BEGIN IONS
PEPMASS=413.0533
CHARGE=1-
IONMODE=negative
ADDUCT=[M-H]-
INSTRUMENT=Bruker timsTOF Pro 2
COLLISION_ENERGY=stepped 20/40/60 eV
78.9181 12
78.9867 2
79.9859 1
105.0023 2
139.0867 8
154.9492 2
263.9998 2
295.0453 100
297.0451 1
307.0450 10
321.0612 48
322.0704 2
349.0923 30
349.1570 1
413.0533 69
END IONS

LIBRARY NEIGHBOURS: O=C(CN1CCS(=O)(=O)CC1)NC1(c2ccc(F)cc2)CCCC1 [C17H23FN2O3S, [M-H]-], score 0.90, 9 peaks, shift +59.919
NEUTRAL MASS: 414.0613
FORMULA: C17H23BrN2O3S
PRECURSOR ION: C17H22BrN2O3S-
DIAGNOSTIC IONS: 78.9181 = bromide
GROUPS: amide, sulfone, tertiary amine, benzene ring, aryl bromide
SMILES: O=C(CN1CCS(=O)(=O)CC1)NC1(c2ccc(Br)cc2)CCCC1
